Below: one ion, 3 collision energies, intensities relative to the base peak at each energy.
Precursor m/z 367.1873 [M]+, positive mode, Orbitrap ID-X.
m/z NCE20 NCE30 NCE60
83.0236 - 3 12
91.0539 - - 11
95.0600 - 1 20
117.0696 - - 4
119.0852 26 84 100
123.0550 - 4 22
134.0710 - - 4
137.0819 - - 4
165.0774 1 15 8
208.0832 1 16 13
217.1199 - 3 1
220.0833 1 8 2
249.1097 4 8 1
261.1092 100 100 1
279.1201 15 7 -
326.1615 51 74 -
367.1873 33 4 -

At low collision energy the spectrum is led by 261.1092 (C11H13N6O2+); at high energy, 119.0852 (C9H11+) takes over.
{"fragments": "326.1615 C17H20N5O2+; 261.1092 C11H13N6O2+; 208.0832 C8H10N5O2+; 165.0774 C7H9N4O+; 123.0550 C6H7N2O+; 119.0852 C9H11+; 95.0600 C5H7N2+; 91.0539 C7H7+", "formula": "C19H23N6O2+", "name": "7-[(2,5-dimethylphenyl)methyl]-3,4,9-trimethyl-5,7,9-trihydro-1H,4H-1,2,4-tria zino[4,3-h]purine-6,8-dione", "smiles": "CC1=NNC2=[N+](C1C)C1C(=O)N(Cc3cc(C)ccc3C)C(=O)N(C)C1=N2"}
